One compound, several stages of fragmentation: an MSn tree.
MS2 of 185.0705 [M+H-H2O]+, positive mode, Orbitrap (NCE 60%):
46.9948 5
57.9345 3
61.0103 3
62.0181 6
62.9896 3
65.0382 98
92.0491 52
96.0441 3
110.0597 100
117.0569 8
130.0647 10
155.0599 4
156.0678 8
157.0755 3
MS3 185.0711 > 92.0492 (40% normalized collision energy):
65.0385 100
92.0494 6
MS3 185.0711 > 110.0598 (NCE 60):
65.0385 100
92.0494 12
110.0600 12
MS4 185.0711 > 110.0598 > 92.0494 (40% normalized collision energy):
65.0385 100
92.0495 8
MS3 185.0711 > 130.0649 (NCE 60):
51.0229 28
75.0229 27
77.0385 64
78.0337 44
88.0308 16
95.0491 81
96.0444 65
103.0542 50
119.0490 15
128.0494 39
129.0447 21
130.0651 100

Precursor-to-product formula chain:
C11H9N2O+ -(C5H3NO)-> C6H6N+
C11H9N2O+ -(C5HN)-> C6H8NO+ -(H2O)-> C6H6N+
C11H9N2O+ -(C2HNO)-> C9H8N+
1. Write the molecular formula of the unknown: C11H10N2O2
2. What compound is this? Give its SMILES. O=C(O)c1cccn1Cc1ccccn1
3. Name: 1-(pyridin-2-ylmethyl)-1H-pyrrole-2-carboxylic acid
